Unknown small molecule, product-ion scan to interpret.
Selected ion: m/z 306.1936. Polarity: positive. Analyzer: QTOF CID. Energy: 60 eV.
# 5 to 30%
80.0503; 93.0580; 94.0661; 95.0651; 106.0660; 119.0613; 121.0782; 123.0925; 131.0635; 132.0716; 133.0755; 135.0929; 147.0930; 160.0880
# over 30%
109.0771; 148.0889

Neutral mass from [M+H]+: 306.1936 - 1.0073 = 305.1863 Da.
Candidates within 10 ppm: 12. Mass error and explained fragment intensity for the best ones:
C12H24FN5O3 0.0 ppm, 61%
C15H23N5O2 +3.8 ppm, 78%
C20H23N3 -9.4 ppm, 78%
Both C15H23N5O2 and C20H23N3 annotate the same product ions, yet the formula is C15H23N5O2 (+3.8 ppm, RDBE 7).
Explained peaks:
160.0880 C9H10N3+, loss of C6H14N2O2
148.0889 C8H10N3+, loss of C7H14N2O2
133.0755 C8H9N2+, loss of C7H15N3O2
123.0925 C7H11N2+, loss of C8H13N3O2
121.0782 C7H9N2+, loss of C8H15N3O2
119.0613 C7H7N2+, loss of C8H17N3O2
109.0771 C6H9N2+, loss of C9H15N3O2
106.0660 C7H8N+, loss of C8H16N4O2
94.0661 C6H8N+, loss of C9H16N4O2
Give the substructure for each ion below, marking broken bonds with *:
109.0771 *C(*)c1cn(C)nc1C
Match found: C15H23N5O2 / Cc1nn(C)cc1C1OCCC1NCc1nnc(C(C)C)o1
